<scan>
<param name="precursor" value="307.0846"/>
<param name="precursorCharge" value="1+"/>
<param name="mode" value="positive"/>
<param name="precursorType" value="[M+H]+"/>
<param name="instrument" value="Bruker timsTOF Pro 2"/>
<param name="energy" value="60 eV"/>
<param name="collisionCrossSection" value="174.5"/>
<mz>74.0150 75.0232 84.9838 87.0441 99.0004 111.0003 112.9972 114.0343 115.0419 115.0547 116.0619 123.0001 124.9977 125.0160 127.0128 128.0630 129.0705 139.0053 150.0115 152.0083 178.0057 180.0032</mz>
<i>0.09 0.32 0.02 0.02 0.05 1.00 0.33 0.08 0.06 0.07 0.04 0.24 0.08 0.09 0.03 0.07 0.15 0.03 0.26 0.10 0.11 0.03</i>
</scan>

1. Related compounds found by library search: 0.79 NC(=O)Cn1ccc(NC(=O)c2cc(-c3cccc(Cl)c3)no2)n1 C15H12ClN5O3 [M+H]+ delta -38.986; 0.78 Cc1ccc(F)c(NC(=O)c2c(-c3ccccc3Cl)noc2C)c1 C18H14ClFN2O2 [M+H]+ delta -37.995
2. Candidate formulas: C15H15ClN2O3 (+0.7 ppm), C13H17ClF2N2S (+1.4 ppm), C9H18F3N2O2PS (-1.8 ppm), C13H11FN4O4 (+2.9 ppm), C11H19N2O4PS (-9.8 ppm); 66 CHNOPSFCl formulas within 10 ppm
3. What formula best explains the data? C15H15ClN2O3
4. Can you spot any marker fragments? 125.0160 = chlorobenzyl
5. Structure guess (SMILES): C1C(C)OCCN1C(=O)c1cc(-c2cccc(Cl)c2)no1
